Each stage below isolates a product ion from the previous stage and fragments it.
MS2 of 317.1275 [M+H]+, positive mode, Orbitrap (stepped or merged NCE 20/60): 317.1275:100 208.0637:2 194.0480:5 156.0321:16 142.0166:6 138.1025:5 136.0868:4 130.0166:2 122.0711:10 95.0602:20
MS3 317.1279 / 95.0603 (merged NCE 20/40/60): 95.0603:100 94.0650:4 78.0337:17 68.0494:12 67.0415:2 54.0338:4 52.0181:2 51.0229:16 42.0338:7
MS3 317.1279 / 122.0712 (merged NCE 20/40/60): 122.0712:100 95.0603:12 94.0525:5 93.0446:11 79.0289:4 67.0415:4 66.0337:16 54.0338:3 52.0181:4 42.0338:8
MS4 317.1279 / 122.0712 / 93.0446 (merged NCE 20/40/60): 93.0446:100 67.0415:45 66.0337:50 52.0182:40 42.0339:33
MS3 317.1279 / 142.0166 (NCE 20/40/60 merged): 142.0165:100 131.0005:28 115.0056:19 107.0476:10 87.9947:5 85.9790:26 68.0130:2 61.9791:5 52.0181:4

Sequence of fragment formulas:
C15H18ClN6+, minus C10H11ClN4 gives C5H7N2+
C15H18ClN6+, minus C9H10ClN3 gives C6H8N3+, minus CH3N gives C5H5N2+
C15H18ClN6+, minus C10H13N3 gives C5H5ClN3+
1. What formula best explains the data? C15H17ClN6
2. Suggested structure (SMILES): Cc1ccc(N2CC3CN(c4ncc(Cl)cn4)CC3C2)nn1
